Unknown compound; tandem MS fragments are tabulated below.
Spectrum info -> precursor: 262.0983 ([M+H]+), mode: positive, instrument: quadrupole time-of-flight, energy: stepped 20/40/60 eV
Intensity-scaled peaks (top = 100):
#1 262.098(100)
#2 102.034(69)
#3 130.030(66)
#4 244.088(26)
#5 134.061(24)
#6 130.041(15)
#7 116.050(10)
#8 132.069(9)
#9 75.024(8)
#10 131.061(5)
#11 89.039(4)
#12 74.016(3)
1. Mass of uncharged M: 261.0902
2. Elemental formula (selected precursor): C16H12N3O+
3. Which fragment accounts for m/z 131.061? C8H7N2+
4. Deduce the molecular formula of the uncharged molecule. C16H11N3O
5. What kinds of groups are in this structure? amide, nitrile, benzene ring, indole
6. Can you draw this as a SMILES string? O=C(Nc1ccc2[nH]ccc2c1)c1ccc(C#N)cc1
7. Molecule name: 4-cyano-N-(1H-indol-5-yl)benzamide
